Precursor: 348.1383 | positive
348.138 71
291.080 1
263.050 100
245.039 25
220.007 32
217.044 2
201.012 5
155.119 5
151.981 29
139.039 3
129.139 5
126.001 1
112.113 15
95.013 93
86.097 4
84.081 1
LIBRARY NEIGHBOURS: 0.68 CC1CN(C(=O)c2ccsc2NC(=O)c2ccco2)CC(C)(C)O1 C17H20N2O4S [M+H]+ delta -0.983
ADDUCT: [M+H]+
NEUTRAL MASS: 347.1304
CANDIDATE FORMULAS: C17H21N3O3S (+1.9 ppm), C15H23FNO5P (+3.6 ppm), C11H22N7O2PS (+4.9 ppm), C10H15F6N7 (+4.9 ppm); 71 CHNOPSFCl formulas within 10 ppm
FORMULA: C17H21N3O3S
SMILES: CCN(CCNC(=O)c1sccc1NC(=O)c1ccoc1)C1CC1
INSTRUMENT: Bruker timsTOF Pro 2
COLLISION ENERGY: stepped 20/40/60 eV
CCS: 180.0
